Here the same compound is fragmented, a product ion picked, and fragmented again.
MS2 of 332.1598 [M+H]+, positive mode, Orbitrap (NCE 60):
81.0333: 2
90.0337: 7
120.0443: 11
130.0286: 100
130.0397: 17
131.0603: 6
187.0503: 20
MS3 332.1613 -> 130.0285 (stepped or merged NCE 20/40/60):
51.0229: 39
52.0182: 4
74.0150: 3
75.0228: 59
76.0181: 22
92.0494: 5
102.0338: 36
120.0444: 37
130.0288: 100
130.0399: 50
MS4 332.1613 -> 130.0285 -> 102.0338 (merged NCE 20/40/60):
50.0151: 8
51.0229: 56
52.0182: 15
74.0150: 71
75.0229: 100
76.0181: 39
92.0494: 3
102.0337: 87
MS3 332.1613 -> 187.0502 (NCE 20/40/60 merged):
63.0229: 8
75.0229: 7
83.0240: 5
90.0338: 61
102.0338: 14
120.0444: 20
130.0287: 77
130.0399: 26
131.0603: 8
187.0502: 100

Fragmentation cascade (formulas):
C17H22N3O4+ -(C9H18N2O3)-> C8H4NO+ -(CO)-> C7H4N+
C17H22N3O4+ -(C7H15NO2)-> C10H7N2O2+
Deduce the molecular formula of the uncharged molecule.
C17H21N3O4
Identify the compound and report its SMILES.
COCC1(O)CCN(C(=O)c2ccccc2-c2nc(C)no2)CC1
